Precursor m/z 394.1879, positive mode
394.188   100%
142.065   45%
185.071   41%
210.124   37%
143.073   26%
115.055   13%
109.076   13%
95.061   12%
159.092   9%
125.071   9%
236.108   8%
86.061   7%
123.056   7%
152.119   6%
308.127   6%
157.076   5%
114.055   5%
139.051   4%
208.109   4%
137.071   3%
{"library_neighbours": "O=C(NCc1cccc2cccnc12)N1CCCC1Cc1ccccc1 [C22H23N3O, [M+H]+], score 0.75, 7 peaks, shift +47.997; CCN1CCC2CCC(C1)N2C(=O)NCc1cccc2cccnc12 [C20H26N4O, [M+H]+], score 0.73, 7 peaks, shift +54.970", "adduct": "[M+H]+", "formula": "C21H23N5O3", "rdbe": "13", "groups": "amide, lactam, benzene ring, pyridine, morpholine, pyrazole", "smiles": "CCN1C(=O)COC(C(=O)NCc2cnc3ccccc3c2)C1c1cnn(C)c1", "instrument": "Bruker timsTOF Pro 2", "collision_energy": "20/40/60 eV combined", "ccs": "191.3"}
